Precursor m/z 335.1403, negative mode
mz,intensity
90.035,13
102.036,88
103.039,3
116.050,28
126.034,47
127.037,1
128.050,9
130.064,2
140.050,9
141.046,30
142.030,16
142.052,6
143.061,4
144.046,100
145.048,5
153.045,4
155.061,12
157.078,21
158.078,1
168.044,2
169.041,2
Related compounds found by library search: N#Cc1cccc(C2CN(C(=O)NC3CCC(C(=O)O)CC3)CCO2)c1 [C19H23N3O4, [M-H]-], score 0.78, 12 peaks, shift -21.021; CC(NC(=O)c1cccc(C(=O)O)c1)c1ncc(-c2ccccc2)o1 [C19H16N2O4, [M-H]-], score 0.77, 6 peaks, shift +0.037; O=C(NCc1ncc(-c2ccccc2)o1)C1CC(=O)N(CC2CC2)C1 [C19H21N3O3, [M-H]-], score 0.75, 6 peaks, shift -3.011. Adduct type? [M-H]-. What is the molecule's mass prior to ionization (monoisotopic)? 336.1474. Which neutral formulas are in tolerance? C13H25F4O3P (-0.5 ppm), C20H20N2O3 (+0.5 ppm), C9H23ClF2N6O3 (-3.7 ppm), C15H20F4N2O2 (+4.4 ppm), C17H30Cl2S (+9.1 ppm); 54 CHNOPSFCl formulas within 10 ppm. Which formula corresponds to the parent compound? C20H20N2O3. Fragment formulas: 144.046 C9H6NO-, 126.034 C9H4N-, 102.036 C7H4N-. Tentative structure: N#Cc1cccc(C2CN(C(=O)CCc3ccc(O)cc3)CCO2)c1. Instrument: Bruker timsTOF Pro 2. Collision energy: 60 eV. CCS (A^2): 179.7.
